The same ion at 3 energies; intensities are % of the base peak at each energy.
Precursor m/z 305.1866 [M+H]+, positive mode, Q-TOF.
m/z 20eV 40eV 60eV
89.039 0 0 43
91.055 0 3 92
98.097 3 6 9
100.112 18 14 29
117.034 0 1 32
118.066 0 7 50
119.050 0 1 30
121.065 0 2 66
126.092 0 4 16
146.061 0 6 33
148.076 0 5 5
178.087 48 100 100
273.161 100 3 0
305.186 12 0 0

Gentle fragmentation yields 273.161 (C16H21N2O2+) as the main ion, while stronger fragmentation makes 178.087 (C10H12NO2+) the main ion.
FRAGMENTS: 273.161 C16H21N2O2+, 178.087 C10H12NO2+, 146.061 C9H8NO+, 126.092 C7H12NO+, 121.065 C8H9O+, 119.050 C8H7O+, 118.066 C8H8N+, 117.034 C8H5O+
FORMULA: C17H24N2O3
NAME: methyl 4-methyl-3-{[2-(3-methylpiperidin-1-yl)-2-oxoethyl]amino}benzoate
SMILES: C1CCN(C(=O)CNc2cc(C(=O)OC)ccc2C)CC1C
